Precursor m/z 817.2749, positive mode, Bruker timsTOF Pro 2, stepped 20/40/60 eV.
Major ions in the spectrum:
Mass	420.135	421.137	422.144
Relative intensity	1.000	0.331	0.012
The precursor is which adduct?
[2M+Na]+
Which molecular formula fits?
C21H20FN3O4
